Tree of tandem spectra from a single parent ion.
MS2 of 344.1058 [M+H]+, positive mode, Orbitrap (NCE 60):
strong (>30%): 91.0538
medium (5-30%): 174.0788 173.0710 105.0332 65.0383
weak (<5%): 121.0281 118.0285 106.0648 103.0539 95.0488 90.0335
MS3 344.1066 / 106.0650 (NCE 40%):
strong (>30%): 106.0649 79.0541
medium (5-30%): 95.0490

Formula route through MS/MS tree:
C17H18N3O3S+, minus C10H10N2O3S gives C7H8N+
FORMULA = C17H17N3O3S
SMILES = CCc1nnc(-c2cccc(S(=O)(=O)NCc3ccccc3)c2)o1
NAME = N-benzyl-3-(5-ethyl-1,3,4-oxadiazol-2-yl)benzene-1-sulfonamide
